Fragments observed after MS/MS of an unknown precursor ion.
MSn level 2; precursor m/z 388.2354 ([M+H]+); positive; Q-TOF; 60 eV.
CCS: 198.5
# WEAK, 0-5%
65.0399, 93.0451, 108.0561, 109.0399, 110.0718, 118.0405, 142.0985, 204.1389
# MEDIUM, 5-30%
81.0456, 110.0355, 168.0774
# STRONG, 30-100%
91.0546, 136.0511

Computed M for [M+H]+: 388.2354 - 1.0073 = 387.2281
Exam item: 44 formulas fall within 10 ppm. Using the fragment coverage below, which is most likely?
C20H29N5O3 +2.8 ppm, 100%
C14H30N9O2P +5.5 ppm, 100%
C15H27F2N9O -6.6 ppm, 100%
Candidate C20H29N5O3 preferred (+2.8 ppm, RDBE 9); candidates such as C14H30N9O2P achieve the same coverage only with more heteroatom kinds.
Fragment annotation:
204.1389 C13H18NO+, loss of C7H12N4O2
168.0774 C7H10N3O2+, loss of C13H20N2O
136.0511 C6H6N3O+, loss of C14H24N2O2
110.0355 C4H4N3O+, loss of C16H26N2O2
108.0561 C5H6N3+, loss of C15H24N2O3
91.0546 C7H7+, loss of C13H23N5O3; benzyl/tropylium
81.0456 C4H5N2+, loss of C16H25N3O3
Product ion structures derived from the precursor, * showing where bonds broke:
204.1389 *C1CN(Cc2ccccc2)CCC1CO
168.0774 *C(=O)Nc1ccn(CCOC)n1
136.0511 *CCn1ccc(NC(*)=O)n1
110.0355 *C(=O)Nc1ccn(*)n1
Solution: 1-[1-benzyl-4-(hydroxymethyl)piperidin-3-yl]-3-[1-(2-methoxyethyl)-1H-pyrazol-3-yl]urea (C20H29N5O3), SMILES COCCn1ccc(NC(=O)NC2CN(Cc3ccccc3)CCC2CO)n1.
